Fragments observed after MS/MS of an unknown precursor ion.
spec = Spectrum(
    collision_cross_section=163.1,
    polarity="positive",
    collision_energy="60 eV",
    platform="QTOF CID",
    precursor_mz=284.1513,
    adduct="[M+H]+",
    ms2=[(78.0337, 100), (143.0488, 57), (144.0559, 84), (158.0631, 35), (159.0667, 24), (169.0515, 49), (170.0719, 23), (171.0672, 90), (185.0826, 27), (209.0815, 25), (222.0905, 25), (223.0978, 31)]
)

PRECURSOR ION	C15H18N5O+
FRAGMENTS	223.0978 C13H11N4+, 209.0815 C12H9N4+, 185.0826 C10H9N4+, 171.0672 C9H7N4+, 169.0515 C9H5N4+, 159.0667 C8H7N4+, 144.0559 C8H6N3+, 78.0337 C5H4N+
FORMULA	C15H17N5O
RDBE	10
GROUPS	amide, aniline nitrogen, nitrile, pyridine, piperidine, imidazole
SMILES	c1cccc2nc(N3CCCC(CC(N)=O)C3)c(C#N)n12
